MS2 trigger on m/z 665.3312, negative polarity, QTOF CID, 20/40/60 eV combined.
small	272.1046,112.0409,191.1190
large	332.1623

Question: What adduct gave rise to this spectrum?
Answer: [2M-H]-
Question: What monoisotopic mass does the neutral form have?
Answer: 333.1689
Question: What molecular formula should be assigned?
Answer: C17H23N3O4
Question: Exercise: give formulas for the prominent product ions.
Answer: 332.1623 C17H22N3O4-, 272.1046 C14H14N3O3-
Question: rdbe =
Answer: 8
Question: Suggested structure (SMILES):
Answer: COc1ccccc1N1CCN(C(=O)C2CCC(C(=O)O)N2)CC1
